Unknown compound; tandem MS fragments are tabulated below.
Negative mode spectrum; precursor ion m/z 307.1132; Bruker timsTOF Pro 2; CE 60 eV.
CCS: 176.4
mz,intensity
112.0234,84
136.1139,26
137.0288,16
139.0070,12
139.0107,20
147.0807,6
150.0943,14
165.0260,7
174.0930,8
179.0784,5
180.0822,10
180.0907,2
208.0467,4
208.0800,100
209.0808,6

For [M-H]- the neutral molecule weighs 307.1132 + 1.0073 = 308.1205.
Accurate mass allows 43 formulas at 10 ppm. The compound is C15H20N2O3S (+3.3 ppm, 7 rings plus double bonds).
Taking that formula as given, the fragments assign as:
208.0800 C11H14NOS-, loss of C4H5NO2
165.0260 C8H7NOS-, loss of C7H12NO2
139.0107 C6H5NOS-, loss of C9H14NO2
136.1139 C9H14N-, loss of C6H5NO3S
112.0234 C5H6NS-, loss of C10H13NO3
Annotated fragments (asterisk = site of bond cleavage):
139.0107 *C(=O)c1cnc(CC)s1
112.0234 *c1cnc(CC)s1
ID: CCc1ncc(C(=O)N2C(C(=O)O)CC3CCCCC32)s1  FORMULA: C15H20N2O3S
